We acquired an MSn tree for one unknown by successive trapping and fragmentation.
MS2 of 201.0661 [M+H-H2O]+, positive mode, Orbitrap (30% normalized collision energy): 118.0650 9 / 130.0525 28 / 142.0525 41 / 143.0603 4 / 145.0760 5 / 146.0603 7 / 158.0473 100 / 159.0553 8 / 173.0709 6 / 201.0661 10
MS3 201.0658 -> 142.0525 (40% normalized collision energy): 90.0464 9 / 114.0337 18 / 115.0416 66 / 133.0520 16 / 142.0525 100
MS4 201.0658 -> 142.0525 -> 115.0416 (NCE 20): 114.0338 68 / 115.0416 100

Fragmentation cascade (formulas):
C11H9N2O2+ -(C2H3O2)-> C9H6N2+ -(CHN)-> C8H5N+
- Write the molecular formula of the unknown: C11H10N2O3
- In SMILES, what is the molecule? COc1ccc(-n2ccc(C(=O)O)n2)cc1
- Proposed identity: 1-(4-methoxyphenyl)-1H-pyrazole-3-carboxylic acid
